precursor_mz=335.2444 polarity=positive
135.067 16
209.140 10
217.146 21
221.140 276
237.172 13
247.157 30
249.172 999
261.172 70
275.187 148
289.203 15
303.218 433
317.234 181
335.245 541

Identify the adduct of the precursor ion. [M+H]+
Which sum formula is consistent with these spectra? C18H30N4O2
Write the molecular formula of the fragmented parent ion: C18H31N4O2+
Annotation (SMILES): COC1CCN(c2cc(N3CCC(C)(O)CC3)ncn2)CC1(C)C
Identify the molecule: 1-[6-(4-methoxy-3,3-dimethylpiperidin-1-yl)pyrimidin-4-yl]-4-methylpiperidin-4-ol
Instrument: Bruker timsTOF Pro 2
Energy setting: 40 eV
Collision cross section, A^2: 187.9
